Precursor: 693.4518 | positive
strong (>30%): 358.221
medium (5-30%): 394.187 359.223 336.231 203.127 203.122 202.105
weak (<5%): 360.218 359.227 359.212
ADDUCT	[2M+Na]+
FORMULA	C17H29N5O2
SMILES	CC1CC(CNC(=O)N2CCn3c(C(C)C)nnc3C2C)CCO1
INSTRUMENT	Bruker timsTOF Pro 2
COLLISION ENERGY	60 eV
